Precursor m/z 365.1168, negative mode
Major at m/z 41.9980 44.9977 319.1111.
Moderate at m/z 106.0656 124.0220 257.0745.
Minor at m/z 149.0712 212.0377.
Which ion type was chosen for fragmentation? [M+HCOO]-
Formula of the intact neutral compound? C16H20N2O3S
Assigned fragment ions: 319.1111 C16H19N2O3S-, 124.0220 C6H6NS-, 41.9980 CNO-
Neutral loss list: CH2O2 (formic acid from the adduct) to 319.1111
Which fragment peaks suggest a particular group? 41.9980 = cyanate
Functional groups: alcohol; urea; benzene ring; thiophene
Inferred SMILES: Cc1ccccc1NC(=O)NCC(OCCO)c1cccs1
MS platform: Orbitrap ID-X
Energy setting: NCE 20%
